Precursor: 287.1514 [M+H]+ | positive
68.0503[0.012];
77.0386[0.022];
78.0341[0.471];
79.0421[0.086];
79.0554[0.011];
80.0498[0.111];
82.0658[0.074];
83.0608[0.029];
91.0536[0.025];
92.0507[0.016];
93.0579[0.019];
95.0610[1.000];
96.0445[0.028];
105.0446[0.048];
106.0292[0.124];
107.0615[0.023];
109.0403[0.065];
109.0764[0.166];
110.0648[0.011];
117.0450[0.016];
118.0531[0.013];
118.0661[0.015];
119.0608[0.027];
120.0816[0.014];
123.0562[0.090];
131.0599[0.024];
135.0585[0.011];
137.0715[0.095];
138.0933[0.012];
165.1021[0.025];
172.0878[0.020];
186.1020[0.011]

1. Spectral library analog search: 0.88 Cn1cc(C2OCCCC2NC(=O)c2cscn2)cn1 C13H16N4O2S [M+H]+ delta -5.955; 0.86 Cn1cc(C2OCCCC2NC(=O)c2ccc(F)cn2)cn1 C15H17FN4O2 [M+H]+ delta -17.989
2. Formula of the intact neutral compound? C15H18N4O2
3. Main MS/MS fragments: 109.0764 C6H9N2+, 95.0610 C5H7N2+, 78.0341 C5H4N+
4. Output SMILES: Cn1cc(C2OCCCC2NC(=O)c2ccncc2)cn1
5. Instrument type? Bruker timsTOF Pro 2
6. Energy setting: 60 eV
